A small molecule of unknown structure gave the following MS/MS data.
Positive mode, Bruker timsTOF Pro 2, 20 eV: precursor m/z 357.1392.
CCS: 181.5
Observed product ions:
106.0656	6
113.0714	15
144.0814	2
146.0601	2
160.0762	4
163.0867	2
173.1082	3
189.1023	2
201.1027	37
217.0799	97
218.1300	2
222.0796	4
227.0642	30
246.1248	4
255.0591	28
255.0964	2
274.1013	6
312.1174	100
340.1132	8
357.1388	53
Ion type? [M+H]+
Candidate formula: C18H20N4O2S
Candidate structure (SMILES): c1(NC(=O)CNC2(C(N)=O)CC2)cccc(CSc2ccccn2)c1
